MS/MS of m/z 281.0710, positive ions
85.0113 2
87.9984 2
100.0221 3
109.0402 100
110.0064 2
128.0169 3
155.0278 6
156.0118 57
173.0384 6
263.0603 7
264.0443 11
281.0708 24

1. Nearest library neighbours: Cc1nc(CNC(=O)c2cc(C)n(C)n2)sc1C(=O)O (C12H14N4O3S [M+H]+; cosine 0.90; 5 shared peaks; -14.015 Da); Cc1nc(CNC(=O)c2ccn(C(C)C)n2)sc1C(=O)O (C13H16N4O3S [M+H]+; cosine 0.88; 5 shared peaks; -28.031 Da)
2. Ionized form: [M+H]+
3. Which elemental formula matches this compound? C11H12N4O3S
4. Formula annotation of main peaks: 264.0443 C11H10N3O3S+; 263.0603 C11H11N4O2S+; 173.0384 C6H9N2O2S+; 156.0118 C6H6NO2S+; 109.0402 C5H5N2O+
5. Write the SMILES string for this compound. Cc1cc(C(=O)NCc2nc(C)c(C(=O)O)s2)n[nH]1
6. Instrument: Bruker timsTOF Pro 2
7. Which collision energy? stepped 20/40/60 eV
8. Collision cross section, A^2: 163.1
